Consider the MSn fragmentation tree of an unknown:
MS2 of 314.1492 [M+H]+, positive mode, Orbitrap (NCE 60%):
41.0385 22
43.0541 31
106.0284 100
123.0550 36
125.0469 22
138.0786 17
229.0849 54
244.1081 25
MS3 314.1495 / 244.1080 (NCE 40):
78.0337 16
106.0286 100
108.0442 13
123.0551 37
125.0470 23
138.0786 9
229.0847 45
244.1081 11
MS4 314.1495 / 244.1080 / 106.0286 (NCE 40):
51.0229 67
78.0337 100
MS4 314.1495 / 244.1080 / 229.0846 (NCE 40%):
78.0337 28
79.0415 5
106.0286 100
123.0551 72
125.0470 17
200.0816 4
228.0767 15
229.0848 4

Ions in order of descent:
C17H20N3O3+, minus C4H6O gives C13H14N3O2+, minus C7H10N2O gives C6H4NO+
C17H20N3O3+, minus C4H6O gives C13H14N3O2+, minus CH3 gives C12H11N3O2+
Formula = C17H19N3O3
Smiles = COc1cc(NC(=O)c2cccnc2)ccc1NC(=O)C(C)C
